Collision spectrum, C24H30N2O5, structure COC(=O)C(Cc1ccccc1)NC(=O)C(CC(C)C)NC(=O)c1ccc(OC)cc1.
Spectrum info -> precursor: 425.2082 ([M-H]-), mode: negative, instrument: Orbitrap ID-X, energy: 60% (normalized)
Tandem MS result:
TALL: 41.9979 [CNO-],116.0496 [C8H6N-],118.0653 [C8H8N-] | MEDIUM: 52.0186 [C3H2N-],150.0548 [C8H8NO2-],188.0337 [C10H6NO3-] | SHORT: 108.0207,120.0207 [C7H4O2-]
